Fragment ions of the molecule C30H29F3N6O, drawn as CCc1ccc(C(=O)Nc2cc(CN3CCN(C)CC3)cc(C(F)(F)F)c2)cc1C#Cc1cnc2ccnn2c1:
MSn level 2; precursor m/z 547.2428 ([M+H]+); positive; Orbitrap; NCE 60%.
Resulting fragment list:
mz,intensity
44.049,34
56.049,155
58.065,999
70.065,216
84.068,41
94.040,20
98.084,143
99.091,265
100.099,85
101.107,23
132.055,25
200.032,331
232.087,91
246.103,45
247.111,56
274.098,68
